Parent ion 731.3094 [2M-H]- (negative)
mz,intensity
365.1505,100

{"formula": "C21H22N2O4", "rdbe": "12", "instrument": "Bruker timsTOF Pro 2", "collision_energy": "20 eV", "ccs": "257.6"}
